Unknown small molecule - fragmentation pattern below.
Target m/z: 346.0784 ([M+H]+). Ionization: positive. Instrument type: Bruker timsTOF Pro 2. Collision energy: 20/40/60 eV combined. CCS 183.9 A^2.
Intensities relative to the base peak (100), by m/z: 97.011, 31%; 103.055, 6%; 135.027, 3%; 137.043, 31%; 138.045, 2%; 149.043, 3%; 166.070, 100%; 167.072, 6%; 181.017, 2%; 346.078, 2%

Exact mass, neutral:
345.0703
Formula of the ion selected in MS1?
C17H17ClN3OS+
m/z 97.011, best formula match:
C5H5S+
Formula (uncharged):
C17H16ClN3OS
Total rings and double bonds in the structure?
11
Structure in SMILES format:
Clc1ccc(-c2nnc(CN3CCCC3c3ccsc3)o2)cc1
